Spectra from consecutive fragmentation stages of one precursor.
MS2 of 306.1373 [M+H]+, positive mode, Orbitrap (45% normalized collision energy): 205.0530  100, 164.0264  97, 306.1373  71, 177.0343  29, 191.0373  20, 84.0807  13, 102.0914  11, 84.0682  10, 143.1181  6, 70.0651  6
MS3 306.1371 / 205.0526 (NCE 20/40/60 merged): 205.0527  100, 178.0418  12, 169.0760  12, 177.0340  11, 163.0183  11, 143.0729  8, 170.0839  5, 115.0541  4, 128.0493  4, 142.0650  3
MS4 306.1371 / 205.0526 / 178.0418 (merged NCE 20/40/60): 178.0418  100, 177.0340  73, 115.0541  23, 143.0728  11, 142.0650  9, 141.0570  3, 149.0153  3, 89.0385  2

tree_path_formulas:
C16H21ClN3O+, minus C5H11NO gives C11H10ClN2+, minus CHN gives C10H9ClN+
1. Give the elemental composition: C16H20ClN3O
2. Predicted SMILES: OCCCN1CCN(c2ccnc3cc(Cl)ccc23)CC1
